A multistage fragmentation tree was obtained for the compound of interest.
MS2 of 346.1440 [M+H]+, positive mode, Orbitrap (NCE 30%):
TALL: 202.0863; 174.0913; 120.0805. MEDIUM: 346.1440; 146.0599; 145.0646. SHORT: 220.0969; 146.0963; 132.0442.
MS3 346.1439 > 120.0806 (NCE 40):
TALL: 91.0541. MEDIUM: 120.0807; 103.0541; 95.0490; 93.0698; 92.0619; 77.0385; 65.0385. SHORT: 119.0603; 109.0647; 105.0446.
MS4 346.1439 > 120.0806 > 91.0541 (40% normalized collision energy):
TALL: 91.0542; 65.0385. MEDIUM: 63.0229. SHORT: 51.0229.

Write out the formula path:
C22H20NO3+ -(C14H10O3)-> C8H10N+ -(CH3N)-> C7H7+
1. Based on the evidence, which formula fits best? C22H19NO3
2. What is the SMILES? Cc1ccc(N2CC(C(=O)Oc3cccc4ccccc34)CC2=O)cc1
